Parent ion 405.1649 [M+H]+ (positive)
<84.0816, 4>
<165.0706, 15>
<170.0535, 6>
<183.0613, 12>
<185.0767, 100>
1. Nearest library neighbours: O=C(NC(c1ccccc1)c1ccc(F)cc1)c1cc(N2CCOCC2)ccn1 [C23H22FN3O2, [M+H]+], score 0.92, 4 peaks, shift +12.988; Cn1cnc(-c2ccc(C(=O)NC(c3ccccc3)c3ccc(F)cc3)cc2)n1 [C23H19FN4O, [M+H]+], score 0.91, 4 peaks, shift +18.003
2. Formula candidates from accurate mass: C21H25FN2O3S (+1.6 ppm), C17H21FN8OS (+8.2 ppm), C15H30FO9P (-8.7 ppm), C15H23F2N6O3P (+9.6 ppm); 144 CHNOPSFCl formulas within 10 ppm
3. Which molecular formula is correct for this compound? C21H25FN2O3S
4. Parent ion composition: C21H26FN2O3S+
5. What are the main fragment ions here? 185.0767 C13H10F+, 183.0613 C13H8F+, 170.0535 C12H7F+
6. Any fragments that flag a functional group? 84.0816 = tetrahydropyridinium (piperidine type)
7. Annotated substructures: amide; sulfonamide; benzene ring; piperidine; aryl fluoride
8. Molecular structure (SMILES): c1(-c2ccc(CNC(=O)C3CCN(S(=O)(=O)CC)CC3)c(F)c2)ccccc1
9. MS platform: Bruker timsTOF Pro 2
10. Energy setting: 60 eV
11. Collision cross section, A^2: 200.6
